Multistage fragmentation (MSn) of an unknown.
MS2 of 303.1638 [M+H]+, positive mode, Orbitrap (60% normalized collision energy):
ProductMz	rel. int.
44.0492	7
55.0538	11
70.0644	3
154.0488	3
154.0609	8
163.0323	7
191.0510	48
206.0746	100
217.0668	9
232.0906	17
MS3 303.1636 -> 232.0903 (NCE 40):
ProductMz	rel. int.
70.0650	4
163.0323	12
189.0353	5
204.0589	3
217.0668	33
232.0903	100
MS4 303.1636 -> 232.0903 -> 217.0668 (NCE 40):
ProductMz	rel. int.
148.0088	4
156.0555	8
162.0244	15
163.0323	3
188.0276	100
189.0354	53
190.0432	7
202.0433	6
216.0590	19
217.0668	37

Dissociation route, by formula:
C16H23N4S+ -(C4H9N)-> C12H14N3S+ -(CH3)-> C11H11N3S+
1. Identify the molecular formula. C16H22N4S
2. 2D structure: CCc1cc2c(N3CCN(C4CCC4)CC3)ncnc2s1
3. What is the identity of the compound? 1-cyclobutyl-4-{6-ethylthieno[2,3-d]pyrimidin-4-yl}piperazine
